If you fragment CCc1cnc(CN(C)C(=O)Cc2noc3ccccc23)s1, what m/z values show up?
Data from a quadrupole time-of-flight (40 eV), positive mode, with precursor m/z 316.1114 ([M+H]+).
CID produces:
          m/z    intensidad
       65.039             3
       99.027            45
      104.050             5
      114.038            13
      126.038           100
      132.045            15
      133.029             6
      160.040            23
CCS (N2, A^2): 172.5
